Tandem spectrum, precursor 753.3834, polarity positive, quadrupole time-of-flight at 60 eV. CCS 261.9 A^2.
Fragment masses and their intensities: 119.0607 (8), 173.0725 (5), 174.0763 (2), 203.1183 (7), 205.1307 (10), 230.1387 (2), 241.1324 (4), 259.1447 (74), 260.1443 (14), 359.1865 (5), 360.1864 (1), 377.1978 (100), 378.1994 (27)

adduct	[2M+H]+
formula	C22H24N4O2
smiles	CCN(C(=O)CCn1cnc2ccccc21)C1CCN(c2ccccc2)C1=O
